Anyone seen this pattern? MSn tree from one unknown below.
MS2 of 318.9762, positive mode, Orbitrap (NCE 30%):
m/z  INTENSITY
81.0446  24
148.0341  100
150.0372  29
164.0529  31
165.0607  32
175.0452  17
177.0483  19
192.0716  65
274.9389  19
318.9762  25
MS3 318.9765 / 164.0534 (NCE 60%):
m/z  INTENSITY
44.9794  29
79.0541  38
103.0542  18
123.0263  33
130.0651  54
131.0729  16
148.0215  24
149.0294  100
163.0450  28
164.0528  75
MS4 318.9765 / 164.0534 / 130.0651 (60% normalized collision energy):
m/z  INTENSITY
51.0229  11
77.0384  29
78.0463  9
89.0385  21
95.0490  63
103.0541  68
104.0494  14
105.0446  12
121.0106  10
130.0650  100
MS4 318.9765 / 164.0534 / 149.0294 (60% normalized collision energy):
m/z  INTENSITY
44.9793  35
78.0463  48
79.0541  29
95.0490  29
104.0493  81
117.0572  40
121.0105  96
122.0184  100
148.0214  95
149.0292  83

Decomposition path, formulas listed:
C10H12IN2S+, minus CH2IN gives C9H10NS+, minus H2S gives C9H8N+
C10H12IN2S+, minus CH2IN gives C9H10NS+, minus CH3 gives C8H7NS+
ADDUCT: [M+H]+
FORMULA: C10H11IN2S
SMILES: C1=CC(c2c(C)sc(C)c2I)N=CN1
